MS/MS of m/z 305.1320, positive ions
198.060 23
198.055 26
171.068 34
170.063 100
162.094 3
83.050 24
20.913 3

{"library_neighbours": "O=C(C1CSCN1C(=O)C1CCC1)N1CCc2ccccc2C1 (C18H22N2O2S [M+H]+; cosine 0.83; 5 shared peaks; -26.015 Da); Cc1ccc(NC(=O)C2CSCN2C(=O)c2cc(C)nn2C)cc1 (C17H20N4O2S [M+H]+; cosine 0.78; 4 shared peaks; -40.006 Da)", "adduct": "[M+H]+", "formula": "C16H20N2O2S", "fragments": "198.060 C9H12NO2S+; 198.055 C12H8NO2+; 170.063 C8H12NOS+; 83.050 C5H7O+", "smiles": "Cc1ccccc1NC(=O)C1CSCN1C(=O)C1CCC1", "instrument": "Bruker timsTOF Pro 2", "collision_energy": "20 eV", "ccs": "183.1"}
